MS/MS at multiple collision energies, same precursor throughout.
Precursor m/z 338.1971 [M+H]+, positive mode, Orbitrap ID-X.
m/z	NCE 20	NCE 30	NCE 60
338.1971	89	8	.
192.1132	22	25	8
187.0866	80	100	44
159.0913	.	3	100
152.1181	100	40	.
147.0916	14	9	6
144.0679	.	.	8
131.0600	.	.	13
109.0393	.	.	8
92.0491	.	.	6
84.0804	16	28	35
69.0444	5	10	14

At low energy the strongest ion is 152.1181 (C8H14N3+), but at high energy 159.0913 (C10H11N2+) outgrows it.
fragments	192.1132 C10H14N3O+; 187.0866 C11H11N2O+; 159.0913 C10H11N2+; 152.1181 C8H14N3+; 147.0916 C9H11N2+; 131.0600 C8H7N2+; 84.0804 C5H10N+; 69.0444 C3H5N2+
formula	C19H23N5O
smiles	CCc1nc2ccccc2n1CC(=O)N1CCCCC1c1ncc[nH]1
